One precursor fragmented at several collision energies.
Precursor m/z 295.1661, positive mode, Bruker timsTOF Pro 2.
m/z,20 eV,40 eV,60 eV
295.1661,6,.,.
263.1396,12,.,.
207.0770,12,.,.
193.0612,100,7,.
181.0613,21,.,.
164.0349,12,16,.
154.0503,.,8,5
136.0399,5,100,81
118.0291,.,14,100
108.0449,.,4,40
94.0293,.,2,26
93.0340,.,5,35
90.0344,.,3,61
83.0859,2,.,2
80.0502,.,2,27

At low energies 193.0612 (C9H9N2O3+) dominates the spectrum; 118.0291 (C7H4NO+) does so at high energies.
Which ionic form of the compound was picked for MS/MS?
[M+H]+
What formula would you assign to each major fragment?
263.1396 C14H19N2O3+, 207.0770 C10H11N2O3+, 193.0612 C9H9N2O3+, 181.0613 C8H9N2O3+, 164.0349 C8H6NO3+, 136.0399 C7H6NO2+, 118.0291 C7H4NO+, 108.0449 C6H6NO+
Which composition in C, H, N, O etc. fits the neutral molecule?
C15H22N2O4
Compound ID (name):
6-[(2-methoxy-3,3-dimethylbutyl)carbamoyl]-2-methylpyridine-3-carboxylic acid
Molecular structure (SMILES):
COC(CNC(=O)c1ccc(C(=O)O)c(C)n1)C(C)(C)C
